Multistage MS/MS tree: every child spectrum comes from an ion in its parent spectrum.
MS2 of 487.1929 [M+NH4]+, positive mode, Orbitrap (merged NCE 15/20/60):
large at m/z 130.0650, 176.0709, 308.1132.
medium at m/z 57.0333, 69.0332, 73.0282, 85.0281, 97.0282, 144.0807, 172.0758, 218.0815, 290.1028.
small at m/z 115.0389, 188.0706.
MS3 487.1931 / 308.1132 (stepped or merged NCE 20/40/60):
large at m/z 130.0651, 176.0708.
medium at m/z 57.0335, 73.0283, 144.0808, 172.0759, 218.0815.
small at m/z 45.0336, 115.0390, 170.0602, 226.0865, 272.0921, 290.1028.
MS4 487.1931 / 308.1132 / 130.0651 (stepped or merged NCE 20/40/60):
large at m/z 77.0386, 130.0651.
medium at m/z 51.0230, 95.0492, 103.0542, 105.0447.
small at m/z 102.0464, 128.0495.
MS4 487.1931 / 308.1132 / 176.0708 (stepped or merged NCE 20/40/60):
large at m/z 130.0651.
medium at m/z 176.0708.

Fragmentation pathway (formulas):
C21H31N2O11+, minus C6H13NO5 gives C15H18NO6+, minus C6H10O6 gives C9H8N+
C21H31N2O11+, minus C6H13NO5 gives C15H18NO6+, minus C5H8O4 gives C10H10NO2+
formula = C21H27NO11
smiles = O=C(O)Cc1cn(C2OCC(O)C(O)C2OC2OC(CO)C(O)C(O)C2O)c2ccccc12
